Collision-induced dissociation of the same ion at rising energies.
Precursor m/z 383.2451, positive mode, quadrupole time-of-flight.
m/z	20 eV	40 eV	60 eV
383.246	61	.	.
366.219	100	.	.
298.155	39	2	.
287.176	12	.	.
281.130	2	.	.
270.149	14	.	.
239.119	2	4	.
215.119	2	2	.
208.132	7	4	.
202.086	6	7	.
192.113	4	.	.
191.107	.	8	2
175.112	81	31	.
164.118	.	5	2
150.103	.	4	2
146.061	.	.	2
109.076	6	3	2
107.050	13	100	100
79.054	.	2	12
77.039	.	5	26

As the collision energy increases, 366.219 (C22H28N3O2+) gives way to 107.050 (C7H7O+) as the dominant ion.
Adduct: [M+H]+
Fragments: 366.219 C22H28N3O2+, 298.155 C17H20N3O2+, 287.176 C17H23N2O2+, 270.149 C17H20NO2+, 175.112 C12H15O+, 107.050 C7H7O+, 79.054 C6H7+, 77.039 C6H5+
Formula: C22H30N4O2
Smiles: CCn1cc(C2NC(=O)CCC2NCc2cccc(OC3CCCC3)c2)cn1
